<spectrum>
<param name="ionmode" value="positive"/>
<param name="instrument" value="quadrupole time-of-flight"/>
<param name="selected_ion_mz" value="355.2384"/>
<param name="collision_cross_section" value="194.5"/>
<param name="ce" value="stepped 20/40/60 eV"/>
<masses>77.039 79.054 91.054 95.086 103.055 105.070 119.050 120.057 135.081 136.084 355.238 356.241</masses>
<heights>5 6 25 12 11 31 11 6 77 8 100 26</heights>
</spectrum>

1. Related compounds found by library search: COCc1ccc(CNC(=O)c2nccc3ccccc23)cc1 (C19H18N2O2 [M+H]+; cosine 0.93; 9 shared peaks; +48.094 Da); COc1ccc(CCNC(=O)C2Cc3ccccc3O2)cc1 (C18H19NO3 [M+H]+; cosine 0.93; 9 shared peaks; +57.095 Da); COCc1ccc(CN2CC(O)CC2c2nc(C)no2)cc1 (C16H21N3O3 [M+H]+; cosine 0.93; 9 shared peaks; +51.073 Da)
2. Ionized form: [M+H]+
3. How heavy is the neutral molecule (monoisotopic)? 354.2307
4. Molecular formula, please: C22H30N2O2
5. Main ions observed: 135.081 C9H11O+, 105.070 C8H9+, 103.055 C8H7+, 95.086 C7H11+, 91.054 C7H7+
6. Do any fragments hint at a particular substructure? 91.054 = benzyl/tropylium; 77.039 = phenyl
7. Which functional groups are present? amide; methoxy; tertiary amine; benzene ring; pyrrolidine
8. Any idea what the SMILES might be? COCc1ccc(CN2CC3CC2C3NC(=O)C23CCC(CC2)C3)cc1
